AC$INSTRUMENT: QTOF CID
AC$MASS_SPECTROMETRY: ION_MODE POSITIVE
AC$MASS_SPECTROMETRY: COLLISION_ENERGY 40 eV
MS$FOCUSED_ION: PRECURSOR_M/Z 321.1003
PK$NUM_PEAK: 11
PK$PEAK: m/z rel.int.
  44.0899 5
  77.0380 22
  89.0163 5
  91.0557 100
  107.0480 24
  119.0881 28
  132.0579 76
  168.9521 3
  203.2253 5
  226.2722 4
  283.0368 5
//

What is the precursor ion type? [M+H]+
From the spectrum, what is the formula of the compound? C16H17ClN2O3
Give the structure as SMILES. Cc1noc(Cl)c1CC(=O)NCC1CCOc2ccccc21
